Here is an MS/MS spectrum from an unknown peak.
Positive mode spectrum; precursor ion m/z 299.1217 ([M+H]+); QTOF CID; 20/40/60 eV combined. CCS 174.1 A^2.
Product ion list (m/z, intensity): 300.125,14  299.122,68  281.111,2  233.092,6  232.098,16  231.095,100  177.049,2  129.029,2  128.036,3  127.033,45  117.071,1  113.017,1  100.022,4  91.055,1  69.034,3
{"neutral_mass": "298.1140", "fragments": "231.095 C13H15N2S+; 127.033 C5H7N2S+", "formula": "C17H18N2OS", "smiles": "O=C(Nc1nc2c(s1)CC(c1ccccc1)CC2)C1CC1"}
